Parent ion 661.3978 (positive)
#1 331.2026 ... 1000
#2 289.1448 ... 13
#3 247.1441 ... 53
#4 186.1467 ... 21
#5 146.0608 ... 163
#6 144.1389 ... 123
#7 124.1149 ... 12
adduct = [2M+H]+
formula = C19H26N2O3
precursor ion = C38H53N4O6+
fragments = 331.2026 C19H27N2O3+; 146.0608 C9H8NO+; 144.1389 C8H18NO+
groups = amide, lactam, benzene ring
smiles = CC(C)N(C(=O)CC1CC(=O)Nc2ccccc21)C1CCOCC1
instrument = Bruker timsTOF Pro 2
collision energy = stepped 20/40/60 eV
ccs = 249.1
